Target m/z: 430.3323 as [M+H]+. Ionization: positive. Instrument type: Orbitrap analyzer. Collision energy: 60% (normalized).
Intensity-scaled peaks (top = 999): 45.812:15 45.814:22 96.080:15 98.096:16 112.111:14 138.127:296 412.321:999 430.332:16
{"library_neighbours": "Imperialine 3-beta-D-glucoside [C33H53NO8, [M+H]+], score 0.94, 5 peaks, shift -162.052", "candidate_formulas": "C27H43NO3 (+1.7 ppm), C25H45F2NS (+2.2 ppm), C22H44ClN5O (+3.7 ppm); 9 CHNOPSFCl formulas within 5 ppm", "formula": "C27H43NO3", "class": "Steroids and steroid derivatives / Steroidal alkaloids", "smiles": "CC1CCC2N(C1)CC1C3CC4C(CC(=O)C5CC(O)CCC54C)C3CCC1C2(C)O", "name": "Yubeinine"}
